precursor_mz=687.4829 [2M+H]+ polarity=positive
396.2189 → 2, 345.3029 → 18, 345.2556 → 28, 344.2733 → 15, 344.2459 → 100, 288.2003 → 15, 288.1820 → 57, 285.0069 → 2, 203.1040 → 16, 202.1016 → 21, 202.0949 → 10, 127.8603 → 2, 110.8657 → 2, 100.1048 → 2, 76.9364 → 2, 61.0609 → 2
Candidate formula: C19H29N5O
Peak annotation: 344.2459 C19H30N5O+, 288.1820 C15H22N5O+
Groups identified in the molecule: amide; tertiary amine; pyridine; piperazine; pyrazole
Annotation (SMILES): Cc1nc2c(cnn2C(C)C)cc1C(=O)N1CCN(C(C)(C)C)CC1
Instrument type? Bruker timsTOF Pro 2
Which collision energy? 40 eV
Collision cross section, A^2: 280.5
